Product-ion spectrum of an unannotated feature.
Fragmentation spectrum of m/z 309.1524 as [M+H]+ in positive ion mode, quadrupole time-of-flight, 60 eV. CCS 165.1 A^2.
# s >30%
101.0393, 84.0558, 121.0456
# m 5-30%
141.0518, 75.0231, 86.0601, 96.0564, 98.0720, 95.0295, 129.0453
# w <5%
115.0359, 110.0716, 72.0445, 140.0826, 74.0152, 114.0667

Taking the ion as [M+H]+, the neutral mass is 309.1524 - 1.0073 = 308.1451 Da.
Exam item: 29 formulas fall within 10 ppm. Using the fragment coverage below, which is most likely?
C15H18F2N4O +0.8 ppm, 100%
C18H17FN4 +4.5 ppm, 82%
C15H21FN4S -6.4 ppm, 82%
The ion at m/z 141.0518 discriminates the candidates: C15H18F2N4O gives C8H7F2+, while C18H17FN4 offers no subformula.
Top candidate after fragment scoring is C15H18F2N4O at +0.8 ppm with RDBE 8.
With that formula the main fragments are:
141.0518 C8H7F2+, loss of C7H12N4O
98.0720 C4H8N3+, loss of C11H11F2NO
86.0601 C4H8NO+, loss of C11H11F2N3
84.0558 C3H6N3+, loss of C12H13F2NO
75.0231 C6H3+, loss of C9H16F2N4O
Product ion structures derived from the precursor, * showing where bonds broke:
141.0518 *C(C)c1ccc(F)cc1F
98.0720 *C(*)c1nncn1C
86.0601 *C1CN(*)CCO1
84.0558 *c1nncn1C
Candidate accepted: CC(c1ccc(F)cc1F)N1CCOC(c2nncn2C)C1, C15H18F2N4O.
Closely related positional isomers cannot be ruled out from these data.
